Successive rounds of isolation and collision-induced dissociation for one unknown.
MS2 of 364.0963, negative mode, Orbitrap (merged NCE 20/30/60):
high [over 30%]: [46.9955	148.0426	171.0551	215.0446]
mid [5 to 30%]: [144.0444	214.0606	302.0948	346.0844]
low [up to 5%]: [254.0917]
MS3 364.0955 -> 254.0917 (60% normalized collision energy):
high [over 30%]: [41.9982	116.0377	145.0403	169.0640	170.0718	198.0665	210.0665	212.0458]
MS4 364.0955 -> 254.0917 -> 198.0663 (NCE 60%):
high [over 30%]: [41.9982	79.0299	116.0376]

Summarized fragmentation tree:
C16H18N3O5S- -(C2H6O3S)-> C14H12N3O2- -(C3H4O)-> C11H8N3O-
{"adduct": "[M-H]-", "formula": "C16H19N3O5S", "name": "EiM07-17664", "smiles": "CC(C(=O)NC(CCSC)C(=O)O)n1c(=O)[nH]c2ccccc2c1=O"}
